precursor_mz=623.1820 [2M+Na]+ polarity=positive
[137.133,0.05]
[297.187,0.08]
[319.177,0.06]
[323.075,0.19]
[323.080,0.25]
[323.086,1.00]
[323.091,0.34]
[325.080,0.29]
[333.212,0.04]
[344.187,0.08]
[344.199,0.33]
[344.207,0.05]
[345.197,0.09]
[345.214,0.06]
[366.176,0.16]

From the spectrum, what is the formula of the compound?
C13H20N2O2S2
Main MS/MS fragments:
323.086 C13H20N2NaO2S2+
Give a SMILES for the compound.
Cc1nc(C(C)(C)C)sc1C(=O)N1CCS(=O)CC1
Instrument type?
Bruker timsTOF Pro 2
Which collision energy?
20 eV
CCS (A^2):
251.2
